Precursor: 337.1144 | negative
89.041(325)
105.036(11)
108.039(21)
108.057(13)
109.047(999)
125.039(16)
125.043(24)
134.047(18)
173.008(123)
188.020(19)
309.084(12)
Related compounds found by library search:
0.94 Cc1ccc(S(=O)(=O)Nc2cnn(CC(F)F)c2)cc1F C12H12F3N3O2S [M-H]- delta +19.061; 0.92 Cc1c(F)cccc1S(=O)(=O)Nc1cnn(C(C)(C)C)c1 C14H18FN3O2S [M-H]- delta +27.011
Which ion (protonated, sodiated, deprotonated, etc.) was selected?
[M-H]-
Uncharged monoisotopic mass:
338.1213
Formula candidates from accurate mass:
C15H19FN4O2S (+1.2 ppm), C8H22ClF2N6O2P (+5.4 ppm), C12H23FN4O2S2 (-8.8 ppm); 70 CHNOPSFCl formulas within 10 ppm
Based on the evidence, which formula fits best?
C15H19FN4O2S
What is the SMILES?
O=S(=O)(NCc1nnc(C2CCC2)n1C)c1cccc(F)c1C
Instrument:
Bruker timsTOF Pro 2
Which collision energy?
60 eV
Collision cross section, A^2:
181.0
